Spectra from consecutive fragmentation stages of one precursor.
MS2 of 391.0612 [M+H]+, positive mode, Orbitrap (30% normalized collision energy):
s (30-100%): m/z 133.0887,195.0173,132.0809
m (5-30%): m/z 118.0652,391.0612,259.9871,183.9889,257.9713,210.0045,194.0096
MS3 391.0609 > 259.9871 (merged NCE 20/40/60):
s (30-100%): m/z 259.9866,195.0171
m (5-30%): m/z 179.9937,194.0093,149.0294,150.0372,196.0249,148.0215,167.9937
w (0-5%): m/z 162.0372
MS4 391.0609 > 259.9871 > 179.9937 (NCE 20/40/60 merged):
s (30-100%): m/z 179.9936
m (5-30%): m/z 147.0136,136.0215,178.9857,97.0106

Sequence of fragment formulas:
C18H19N2O2S3+ -(C9H9N)-> C9H10NO2S3+ -(CH4O2S)-> C8H6NS2+
Candidate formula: C18H18N2O2S3. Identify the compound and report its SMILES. Cc1csc(-c2cc(S(=O)(=O)N3c4ccccc4CC3C)c(C)s2)n1.
